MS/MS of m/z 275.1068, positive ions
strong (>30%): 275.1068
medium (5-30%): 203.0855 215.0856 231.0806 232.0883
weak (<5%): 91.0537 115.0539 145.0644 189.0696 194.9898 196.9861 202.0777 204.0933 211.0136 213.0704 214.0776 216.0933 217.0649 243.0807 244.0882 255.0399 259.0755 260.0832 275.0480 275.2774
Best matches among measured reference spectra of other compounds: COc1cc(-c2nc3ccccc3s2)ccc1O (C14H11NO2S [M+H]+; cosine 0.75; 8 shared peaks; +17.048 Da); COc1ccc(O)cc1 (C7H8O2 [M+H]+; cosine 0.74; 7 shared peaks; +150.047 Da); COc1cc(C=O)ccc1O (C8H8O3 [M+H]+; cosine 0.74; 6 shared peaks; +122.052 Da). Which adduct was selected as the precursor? [M+H]+. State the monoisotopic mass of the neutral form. 274.0994. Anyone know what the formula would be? C19H14O2. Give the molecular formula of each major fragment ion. 260.0832 C18H12O2+, 232.0883 C17H12O+, 231.0806 C17H11O+, 216.0933 C17H12+, 215.0856 C17H11+. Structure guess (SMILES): C=C=CC(=O)c1ccccc1C#Cc1ccc(OC)cc1. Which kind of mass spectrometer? Orbitrap ID-X. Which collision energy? NCE 20/60 merged.
